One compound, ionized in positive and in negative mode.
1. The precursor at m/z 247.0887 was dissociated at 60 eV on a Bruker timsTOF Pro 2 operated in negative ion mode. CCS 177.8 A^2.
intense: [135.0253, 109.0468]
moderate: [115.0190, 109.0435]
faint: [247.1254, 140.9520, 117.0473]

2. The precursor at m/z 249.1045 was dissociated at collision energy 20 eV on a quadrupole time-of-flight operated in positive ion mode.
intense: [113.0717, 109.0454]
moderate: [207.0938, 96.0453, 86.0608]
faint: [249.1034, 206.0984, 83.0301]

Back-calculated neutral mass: 248.0960 from 247.0887 as [M-H]-, 248.0972 from 249.1045 as [M+H]+.
Question: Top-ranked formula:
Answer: C13H13FN2O2
Question: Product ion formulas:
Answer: from the [M-H]- precursor, 135.0253 C8H4FO-, 115.0190 C8H3O-, 109.0468 C7H6F-
Question: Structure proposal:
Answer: Cc1noc(C)c1NC(=O)Cc1ccccc1F
